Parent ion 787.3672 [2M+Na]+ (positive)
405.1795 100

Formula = C22H26N2O4
Fragments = 405.1795 C22H26N2NaO4+
Instrument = Bruker timsTOF Pro 2
Collision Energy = 20 eV
Ccs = 280.4
